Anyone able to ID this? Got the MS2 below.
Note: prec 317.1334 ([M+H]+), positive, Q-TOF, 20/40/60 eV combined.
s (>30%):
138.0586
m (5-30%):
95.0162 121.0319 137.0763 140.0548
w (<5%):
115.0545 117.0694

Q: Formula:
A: C14H21FN2O3S
Q: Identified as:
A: 1-[2-(4-fluoro-2-methylphenyl)ethyl]-3-(1-methanesulfonylpropan-2-yl)urea
Q: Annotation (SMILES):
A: Cc1cc(F)ccc1CCNC(=O)NC(C)CS(C)(=O)=O
